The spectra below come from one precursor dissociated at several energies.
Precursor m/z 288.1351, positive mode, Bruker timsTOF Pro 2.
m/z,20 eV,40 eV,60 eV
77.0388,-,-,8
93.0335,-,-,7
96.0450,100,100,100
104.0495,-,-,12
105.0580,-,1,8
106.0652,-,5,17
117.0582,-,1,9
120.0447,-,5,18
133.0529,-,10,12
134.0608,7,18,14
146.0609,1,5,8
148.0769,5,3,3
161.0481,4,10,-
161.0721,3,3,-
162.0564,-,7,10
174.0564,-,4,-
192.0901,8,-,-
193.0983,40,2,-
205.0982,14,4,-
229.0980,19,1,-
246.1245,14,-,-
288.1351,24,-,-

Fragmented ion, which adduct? [M+H]+
Determine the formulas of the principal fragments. 246.1245 C13H16N3O2+; 229.0980 C13H13N2O2+; 205.0982 C11H13N2O2+; 193.0983 C10H13N2O2+; 161.0481 C9H7NO2+; 134.0608 C8H8NO+; 133.0529 C8H7NO+; 120.0447 C7H6NO+
Molecular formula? C15H17N3O3
Name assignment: N-methyl-4-[(2-methyl-1,3-oxazol-5-yl)methyl]-3,4-dihydro-2H-1,4-benzoxazine-2-carboxamide
Predicted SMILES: CNC(=O)C1CN(Cc2cnc(C)o2)c2ccccc2O1
